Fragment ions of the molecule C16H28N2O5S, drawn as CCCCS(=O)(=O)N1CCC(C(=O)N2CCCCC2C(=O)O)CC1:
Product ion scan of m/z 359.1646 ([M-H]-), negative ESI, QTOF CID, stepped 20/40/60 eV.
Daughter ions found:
ms2 = [(79.9804,3,"H2NO2S-"),(121.0323,24,"C4H9O2S-"),(128.0714,48,"C6H10NO2-"),(136.0439,11,"C4H10NO2S-"),(162.0588,8,"C6H12NO2S-"),(230.0860,5,"C10H16NO3S-"),(315.1723,13,"C15H27N2O3S-"),(359.1645,100,"C16H27N2O5S-")]
